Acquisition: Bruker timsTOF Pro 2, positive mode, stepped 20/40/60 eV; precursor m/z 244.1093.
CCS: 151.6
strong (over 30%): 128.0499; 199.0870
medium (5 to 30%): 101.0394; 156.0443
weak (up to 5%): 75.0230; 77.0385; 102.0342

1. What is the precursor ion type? [M+H]+
2. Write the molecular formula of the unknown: C13H13N3O2
3. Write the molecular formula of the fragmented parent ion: C13H14N3O2+
4. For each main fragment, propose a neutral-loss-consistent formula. 199.0870 C12H11N2O+, 156.0443 C10H6NO+, 128.0499 C9H6N+
5. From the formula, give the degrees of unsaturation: 9
6. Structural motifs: amide, benzene ring, pyridine
7. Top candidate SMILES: CC(NC(=O)c1nccc2ccccc12)C(N)=O
8. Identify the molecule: (2S)-2-[(isoquinolin-1-yl)formamido]propanamide
